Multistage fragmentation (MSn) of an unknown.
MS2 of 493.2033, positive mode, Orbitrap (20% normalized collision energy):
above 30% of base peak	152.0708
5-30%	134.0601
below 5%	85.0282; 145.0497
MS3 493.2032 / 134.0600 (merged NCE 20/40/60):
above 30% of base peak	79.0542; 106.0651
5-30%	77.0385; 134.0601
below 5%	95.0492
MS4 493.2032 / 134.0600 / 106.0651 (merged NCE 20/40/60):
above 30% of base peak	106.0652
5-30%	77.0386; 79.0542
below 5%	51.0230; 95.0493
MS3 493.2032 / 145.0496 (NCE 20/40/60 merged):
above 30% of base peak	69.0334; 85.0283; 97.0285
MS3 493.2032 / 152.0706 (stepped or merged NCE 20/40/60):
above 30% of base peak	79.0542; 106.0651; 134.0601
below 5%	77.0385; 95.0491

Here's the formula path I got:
C20H33N2O12+, minus C12H25NO11 gives C8H8NO+, minus CO gives C7H8N+
C20H33N2O12+, minus C14H24N2O8 gives C6H9O4+
C20H33N2O12+, minus C12H23NO10 gives C8H10NO2+
adduct	[M+NH4]+
formula	C20H29NO12
class	Fatty Acyls / Fatty acyl glycosides
smiles	NC(=O)C(OC1OC(COC2OC(CO)C(O)C(O)C2O)C(O)C(O)C1O)c1ccccc1
